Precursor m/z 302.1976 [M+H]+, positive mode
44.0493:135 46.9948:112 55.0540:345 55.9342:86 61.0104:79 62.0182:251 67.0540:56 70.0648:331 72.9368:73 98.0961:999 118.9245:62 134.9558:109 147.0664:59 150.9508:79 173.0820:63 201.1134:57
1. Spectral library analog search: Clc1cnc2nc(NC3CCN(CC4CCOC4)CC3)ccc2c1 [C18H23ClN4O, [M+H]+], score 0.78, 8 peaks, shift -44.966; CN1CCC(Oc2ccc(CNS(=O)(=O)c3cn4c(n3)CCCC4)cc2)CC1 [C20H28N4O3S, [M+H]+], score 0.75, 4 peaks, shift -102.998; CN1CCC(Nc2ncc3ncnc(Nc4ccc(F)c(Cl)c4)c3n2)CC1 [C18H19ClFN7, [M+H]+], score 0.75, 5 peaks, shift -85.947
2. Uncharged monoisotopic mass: 301.1903
3. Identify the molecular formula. C16H23N5O
4. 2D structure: C1CN(CC2CCOC2)CCC1Nc1ncnn2cccc12
5. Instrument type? Orbitrap ID-X
6. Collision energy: 60% (normalized)
